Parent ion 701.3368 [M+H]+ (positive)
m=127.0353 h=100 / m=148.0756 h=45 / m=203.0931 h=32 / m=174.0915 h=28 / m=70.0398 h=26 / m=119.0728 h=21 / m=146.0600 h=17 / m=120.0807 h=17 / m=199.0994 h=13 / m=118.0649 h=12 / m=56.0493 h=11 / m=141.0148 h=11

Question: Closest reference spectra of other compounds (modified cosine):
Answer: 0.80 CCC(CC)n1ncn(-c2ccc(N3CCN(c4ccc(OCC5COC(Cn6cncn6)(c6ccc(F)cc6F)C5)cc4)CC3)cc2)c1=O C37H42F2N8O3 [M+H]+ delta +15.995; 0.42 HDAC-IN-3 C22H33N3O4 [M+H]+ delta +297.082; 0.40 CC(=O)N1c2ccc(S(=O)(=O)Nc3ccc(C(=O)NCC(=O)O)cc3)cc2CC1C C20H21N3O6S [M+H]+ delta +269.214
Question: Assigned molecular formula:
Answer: C37H42F2N8O4
Question: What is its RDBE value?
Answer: 20
Question: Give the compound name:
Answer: Posaconazole
Question: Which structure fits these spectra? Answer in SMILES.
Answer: CCC(C(C)O)n1ncn(-c2ccc(N3CCN(c4ccc(OCC5COC(Cn6cncn6)(c6ccc(F)cc6F)C5)cc4)CC3)cc2)c1=O
Question: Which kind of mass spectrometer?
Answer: Orbitrap ID-X
Question: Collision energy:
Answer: 60% (normalized)
